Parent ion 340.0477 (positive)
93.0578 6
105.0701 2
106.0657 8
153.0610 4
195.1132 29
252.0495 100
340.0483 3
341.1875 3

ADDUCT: [M+H]+
FORMULA: C15H14FNO3S2
FRAGMENTS: 252.0495 C12H11FNO2S+, 153.0610 C8H11NS+, 93.0578 C6H7N+
SMILES: CSCC(=O)Nc1ccc(S(=O)(=O)c2ccc(F)cc2)cc1
NAME: N-[4-(4-fluorobenzenesulfonyl)phenyl]-2-(methylsulfanyl)acetamide
INSTRUMENT: Bruker timsTOF Pro 2
COLLISION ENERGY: 20 eV
CCS: 185.2
